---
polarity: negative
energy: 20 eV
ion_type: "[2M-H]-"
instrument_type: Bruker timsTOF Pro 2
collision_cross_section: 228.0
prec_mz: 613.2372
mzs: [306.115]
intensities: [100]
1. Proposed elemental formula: C16H18FNO4
2. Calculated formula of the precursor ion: C32H35F2N2O8-
3. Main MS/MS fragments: 306.115 C16H17FNO4-
